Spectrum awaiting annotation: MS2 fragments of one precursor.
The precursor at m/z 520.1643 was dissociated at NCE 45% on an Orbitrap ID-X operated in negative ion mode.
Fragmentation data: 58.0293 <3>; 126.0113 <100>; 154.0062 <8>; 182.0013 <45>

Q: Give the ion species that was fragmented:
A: [M-H]-
Q: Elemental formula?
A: C28H28ClN3O5
Q: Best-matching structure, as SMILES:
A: O=C(COCC(=O)N1CCN(C(c2ccccc2)c2ccccc2)CC1)Nc1ccc(Cl)cc1C(=O)O
